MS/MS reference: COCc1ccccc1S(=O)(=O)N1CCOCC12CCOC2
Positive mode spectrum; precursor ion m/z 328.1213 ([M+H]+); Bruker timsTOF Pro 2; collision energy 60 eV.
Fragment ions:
- major (over 30%): 91.0550 [C7H7+]
- moderate (5 to 30%): 81.0346 [C5H5O+] / 83.0495 [C5H7O+] / 109.0116 [C6H5S+]
- minor (up to 5%): 65.0401 [C5H5+] / 125.0052 [C6H5OS+] / 130.0661
Ion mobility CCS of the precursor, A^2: 160.9
